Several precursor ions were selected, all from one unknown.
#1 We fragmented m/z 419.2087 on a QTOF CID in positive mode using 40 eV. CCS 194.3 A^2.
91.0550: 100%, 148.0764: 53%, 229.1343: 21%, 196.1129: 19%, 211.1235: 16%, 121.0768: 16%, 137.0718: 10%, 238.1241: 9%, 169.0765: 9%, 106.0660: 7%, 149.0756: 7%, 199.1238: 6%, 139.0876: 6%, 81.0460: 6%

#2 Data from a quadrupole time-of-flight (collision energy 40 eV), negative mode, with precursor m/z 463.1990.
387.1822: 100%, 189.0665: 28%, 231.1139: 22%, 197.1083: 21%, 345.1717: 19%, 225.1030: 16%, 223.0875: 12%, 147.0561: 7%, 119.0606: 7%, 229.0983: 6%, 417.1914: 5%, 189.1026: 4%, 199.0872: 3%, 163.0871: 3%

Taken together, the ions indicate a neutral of 418.2014 from 419.2087 as [M+H]+; 418.2008 from 463.1990 as [M+HCOO]-.
Formula: C24H26N4O3
Fragments: from the [M+HCOO]- precursor, 387.1822 C23H23N4O2-; 345.1717 C21H21N4O-; 231.1139 C13H15N2O2-; 197.1083 C13H13N2-; 189.0665 C10H9N2O2-
Smiles: CC(=O)Nc1cccc(CNC(=O)C2CCOC2c2ccnn2Cc2ccccc2)c1
